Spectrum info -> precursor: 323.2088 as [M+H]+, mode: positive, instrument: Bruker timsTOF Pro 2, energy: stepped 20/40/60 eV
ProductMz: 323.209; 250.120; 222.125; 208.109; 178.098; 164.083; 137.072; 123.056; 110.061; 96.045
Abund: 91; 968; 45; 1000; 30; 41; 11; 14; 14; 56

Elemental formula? C16H26N4O3. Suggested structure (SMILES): Cc1nc(N2CCOCC2)[nH]c(=O)c1CCC(=O)NCC(C)C.
